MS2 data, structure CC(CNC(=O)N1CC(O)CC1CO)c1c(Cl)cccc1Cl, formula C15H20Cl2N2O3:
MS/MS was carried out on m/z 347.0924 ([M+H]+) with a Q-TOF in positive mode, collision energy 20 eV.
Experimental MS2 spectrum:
100.076 (9.5)
118.087 (100.0)
144.066 (3.9)
204.035 (7.8)
347.093 (32.5)
Ion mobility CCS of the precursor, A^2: 173.2
